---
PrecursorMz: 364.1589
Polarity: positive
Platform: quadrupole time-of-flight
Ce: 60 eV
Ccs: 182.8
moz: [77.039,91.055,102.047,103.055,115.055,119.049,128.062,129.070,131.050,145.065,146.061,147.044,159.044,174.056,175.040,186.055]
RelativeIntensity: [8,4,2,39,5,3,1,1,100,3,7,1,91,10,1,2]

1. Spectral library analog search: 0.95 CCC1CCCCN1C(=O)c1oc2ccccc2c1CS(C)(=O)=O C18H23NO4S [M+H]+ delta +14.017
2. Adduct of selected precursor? [M+H]+
3. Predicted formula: C19H25NO4S
4. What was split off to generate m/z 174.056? C9H18O2S
5. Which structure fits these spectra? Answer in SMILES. C1CC(C)CN(C(=O)c2oc3ccccc3c2CS(C)(=O)=O)C(C)C1
